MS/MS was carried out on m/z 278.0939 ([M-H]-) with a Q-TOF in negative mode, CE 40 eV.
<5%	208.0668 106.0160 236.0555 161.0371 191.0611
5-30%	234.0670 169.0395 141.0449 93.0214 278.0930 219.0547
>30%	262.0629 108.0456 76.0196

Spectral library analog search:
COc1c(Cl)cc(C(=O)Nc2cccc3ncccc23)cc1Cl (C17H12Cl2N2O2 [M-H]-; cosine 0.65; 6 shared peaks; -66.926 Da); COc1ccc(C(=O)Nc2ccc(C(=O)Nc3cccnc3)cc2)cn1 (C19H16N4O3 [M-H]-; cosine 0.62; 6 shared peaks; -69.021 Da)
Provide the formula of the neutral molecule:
C16H13N3O2
Which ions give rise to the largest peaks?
262.0629 C15H8N3O2-; 234.0670 C14H8N3O-; 169.0395 C10H5N2O-; 108.0456 C6H6NO-; 76.0196 C5H2N-
Loss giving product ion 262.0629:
CH4
What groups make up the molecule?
amide; methoxy; benzene ring; pyridine
Putative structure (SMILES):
COc1ccc(C(=O)Nc2cncc3ccccc23)cn1
